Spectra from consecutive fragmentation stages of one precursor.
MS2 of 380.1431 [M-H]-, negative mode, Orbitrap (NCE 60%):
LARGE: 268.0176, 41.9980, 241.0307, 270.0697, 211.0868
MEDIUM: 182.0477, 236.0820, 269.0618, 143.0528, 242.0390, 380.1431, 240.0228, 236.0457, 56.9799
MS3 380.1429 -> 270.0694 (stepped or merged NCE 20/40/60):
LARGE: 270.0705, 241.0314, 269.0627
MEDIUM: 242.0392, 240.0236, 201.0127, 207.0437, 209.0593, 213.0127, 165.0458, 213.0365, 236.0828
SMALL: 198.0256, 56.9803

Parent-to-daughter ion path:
C21H22N3O2S- -(C7H10O)-> C14H12N3OS-
Q: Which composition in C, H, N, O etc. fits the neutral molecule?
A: C21H23N3O2S
Q: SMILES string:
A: c1cnc2c(c1)C(=O)N(CC)c1ccc(NC(=O)C3CCCCC3)cc1S2
Q: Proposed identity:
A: N-(6-ETHYL-5-OXO-5,6-DIHYDROPYRIDO[2,3-B][1,5]BENZOTHIAZEPIN-9-YL)CYCLOHEXANECARBOXAMIDE
